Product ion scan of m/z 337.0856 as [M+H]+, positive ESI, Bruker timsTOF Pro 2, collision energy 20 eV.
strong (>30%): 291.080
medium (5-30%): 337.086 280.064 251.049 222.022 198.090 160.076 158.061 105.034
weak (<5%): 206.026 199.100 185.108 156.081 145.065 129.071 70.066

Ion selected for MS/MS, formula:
C15H17N2O5S+
Fragment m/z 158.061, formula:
C10H8NO+
Losses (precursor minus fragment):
CH2O2 (formic acid (or H2O + CO)) to 291.080
Suggest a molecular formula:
C15H16N2O5S
Translate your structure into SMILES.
C=CCN(CC(=O)O)S(=O)(=O)c1nc(C)oc1-c1ccccc1
Common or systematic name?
2-[N-(prop-2-en-1-yl)-2-methyl-5-phenyl-1,3-oxazole-4-sulfonamido]acetic acid
